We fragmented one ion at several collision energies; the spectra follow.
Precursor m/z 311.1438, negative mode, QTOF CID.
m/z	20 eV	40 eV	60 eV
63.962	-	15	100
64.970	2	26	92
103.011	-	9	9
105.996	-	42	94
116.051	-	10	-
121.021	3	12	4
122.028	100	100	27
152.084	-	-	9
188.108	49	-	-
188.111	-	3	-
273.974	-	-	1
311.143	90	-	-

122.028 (C3H8NO2S-) is most intense at low collision energy but is overtaken by 63.962 (O2S-) at high collision energy.
Q: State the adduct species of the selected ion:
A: [M-H]-
Q: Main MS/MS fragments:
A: 188.108 C12H14NO-, 122.028 C3H8NO2S-, 121.021 C3H7NO2S-, 116.051 C8H6N-, 105.996 C2H4NO2S-, 64.970 HO2S-, 63.962 O2S-
Q: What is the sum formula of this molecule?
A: C15H24N2O3S
Q: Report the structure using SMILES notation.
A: CC(C)NS(=O)(=O)Cc1ccccc1CNC(=O)C(C)C
Q: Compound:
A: 2-methyl-N-[(2-{[(propan-2-yl)sulfamoyl]methyl}phenyl)methyl]propanamide
